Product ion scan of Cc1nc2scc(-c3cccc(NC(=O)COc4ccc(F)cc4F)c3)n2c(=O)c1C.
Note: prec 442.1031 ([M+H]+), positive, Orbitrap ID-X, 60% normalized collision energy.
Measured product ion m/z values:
98.0595:22 156.0347:25 256.0529:28 258.0323:37 270.0708:21 271.0767:22 284.0849:48[C15H14N3OS+] 312.0800:100[C16H14N3O2S+]
